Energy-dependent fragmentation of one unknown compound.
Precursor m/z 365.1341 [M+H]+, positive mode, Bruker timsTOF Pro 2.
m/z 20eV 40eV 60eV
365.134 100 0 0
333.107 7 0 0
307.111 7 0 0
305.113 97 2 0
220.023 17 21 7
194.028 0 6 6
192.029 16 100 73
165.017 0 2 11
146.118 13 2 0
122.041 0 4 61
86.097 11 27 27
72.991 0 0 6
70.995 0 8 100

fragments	305.113 C16H18FN2OS+, 220.023 C11H7FNOS+, 192.029 C10H7FNS+, 146.118 C7H16NO2+, 86.097 C5H12N+
formula	C18H21FN2O3S
smiles	COC(=O)C(CC(C)C)NC(=O)Cc1csc(-c2ccc(F)cc2)n1
